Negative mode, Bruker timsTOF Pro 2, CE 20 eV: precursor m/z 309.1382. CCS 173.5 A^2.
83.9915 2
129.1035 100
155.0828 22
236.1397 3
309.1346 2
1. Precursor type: [M-H]-
2. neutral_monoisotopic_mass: 310.1463
3. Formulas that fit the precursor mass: C14H22N4O2S (-2.8 ppm), C12H16F2N8 (-3.6 ppm), C15H28Cl2O2 (-3.7 ppm), C14H19F5N2 (-4.4 ppm); 31 CHNOPSFCl formulas within 10 ppm
4. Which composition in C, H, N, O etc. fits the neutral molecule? C14H22N4O2S
5. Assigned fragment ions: 155.0828 C7H11N2O2-, 129.1035 C6H13N2O-
6. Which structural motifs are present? amide, urea, thiazole
7. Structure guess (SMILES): CC(C)CNC(=O)CNC(=O)NC(c1nccs1)C1CC1
